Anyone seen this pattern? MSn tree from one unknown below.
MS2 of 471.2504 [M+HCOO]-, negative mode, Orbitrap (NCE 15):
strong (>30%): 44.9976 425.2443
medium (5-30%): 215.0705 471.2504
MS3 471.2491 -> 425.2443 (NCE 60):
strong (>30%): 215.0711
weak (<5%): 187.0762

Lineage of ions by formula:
C26H35N2O6- -(CH2O2)-> C25H33N2O4-
MolecularFormula:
C25H34N2O4
Output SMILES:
Cc1cc(OC(C)C(=O)NC2CC(C)(C)NC(C)(C)C2)c2c3c(c(=O)oc2c1)CCC3
